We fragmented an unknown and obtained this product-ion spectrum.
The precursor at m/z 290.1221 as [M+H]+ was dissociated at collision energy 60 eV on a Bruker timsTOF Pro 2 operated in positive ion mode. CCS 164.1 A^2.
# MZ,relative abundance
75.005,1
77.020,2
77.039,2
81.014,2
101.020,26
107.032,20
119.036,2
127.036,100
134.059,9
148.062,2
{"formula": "C14H13F2N5", "smiles": "n1cnc(N(C)C)c2ncn(Cc3cc(F)cc(F)c3)c12", "name": "9-[(3,5-difluorophenyl)methyl]-N,N-dimethyl-9H-purin-6-amine"}
